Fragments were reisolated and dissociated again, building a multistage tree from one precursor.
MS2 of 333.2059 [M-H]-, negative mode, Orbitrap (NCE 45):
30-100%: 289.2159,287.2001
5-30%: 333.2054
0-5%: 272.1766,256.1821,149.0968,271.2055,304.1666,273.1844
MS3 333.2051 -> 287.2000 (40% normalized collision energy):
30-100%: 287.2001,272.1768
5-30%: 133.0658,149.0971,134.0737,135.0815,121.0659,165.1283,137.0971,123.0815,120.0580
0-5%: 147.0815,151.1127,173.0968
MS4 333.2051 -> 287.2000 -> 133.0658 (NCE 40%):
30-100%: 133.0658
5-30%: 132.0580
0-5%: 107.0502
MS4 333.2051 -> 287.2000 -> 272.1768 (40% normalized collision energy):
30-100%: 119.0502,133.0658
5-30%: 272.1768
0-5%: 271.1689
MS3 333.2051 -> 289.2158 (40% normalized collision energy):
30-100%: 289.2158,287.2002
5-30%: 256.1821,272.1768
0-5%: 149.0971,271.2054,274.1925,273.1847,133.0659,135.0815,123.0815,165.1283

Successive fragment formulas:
C20H29O4- -(CH2O2)-> C19H27O2- -(C10H18O)-> C9H9O-
C20H29O4- -(CH2O2)-> C19H27O2- -(CH3)-> C18H24O2-
C20H29O4- -(CO2)-> C19H29O2-
1. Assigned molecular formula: C20H30O4
2. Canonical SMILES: C1CC2C(C)(C)CCC(O)C2(C)C2CC3(O)OC(=O)C=C3C(C)C12
